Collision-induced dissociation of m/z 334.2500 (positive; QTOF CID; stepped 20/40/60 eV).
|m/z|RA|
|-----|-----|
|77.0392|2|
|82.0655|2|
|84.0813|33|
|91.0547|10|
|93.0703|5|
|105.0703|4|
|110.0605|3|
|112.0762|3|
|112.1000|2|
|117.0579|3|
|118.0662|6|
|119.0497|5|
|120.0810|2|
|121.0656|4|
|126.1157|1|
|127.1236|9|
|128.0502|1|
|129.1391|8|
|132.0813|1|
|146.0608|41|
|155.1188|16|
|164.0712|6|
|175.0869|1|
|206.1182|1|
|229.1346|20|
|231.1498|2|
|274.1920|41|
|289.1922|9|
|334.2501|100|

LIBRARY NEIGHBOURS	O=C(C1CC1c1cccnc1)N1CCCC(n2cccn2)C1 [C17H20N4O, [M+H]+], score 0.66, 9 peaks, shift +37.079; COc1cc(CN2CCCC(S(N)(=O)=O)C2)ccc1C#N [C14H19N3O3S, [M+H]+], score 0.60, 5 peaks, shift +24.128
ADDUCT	[M+H]+
FORMULA	C19H31N3O2
FRAGMENTS	274.1920 C16H24N3O+; 146.0608 C9H8NO+; 84.0813 C5H10N+
DIAGNOSTIC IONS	91.0547 = benzyl/tropylium, 84.0813 = tetrahydropyridinium (piperidine type)
SMILES	CC(C)OCc1ccccc1CNC(=O)N1CCCC(N(C)C)C1
